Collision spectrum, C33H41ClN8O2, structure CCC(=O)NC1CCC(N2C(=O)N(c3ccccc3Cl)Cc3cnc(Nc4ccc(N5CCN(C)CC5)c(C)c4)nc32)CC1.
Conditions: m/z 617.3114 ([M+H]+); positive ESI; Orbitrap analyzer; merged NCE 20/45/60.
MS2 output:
(58.0650 30) (C3H8N+)
(70.0649 47) (C4H8N+)
(74.0598 54) (C3H8NO+)
(81.0697 31) (C6H9+)
(99.0915 41) (C5H11N2+)
(154.1226 99) (C9H16NO+)
(172.0871 51) (C10H10N3+)
(226.1092 28)
(252.1247 100) (C14H14N5+)
(254.1406 98) (C14H16N5+)
(311.1988 66)
(464.1976 85) (C24H27ClN7O+)
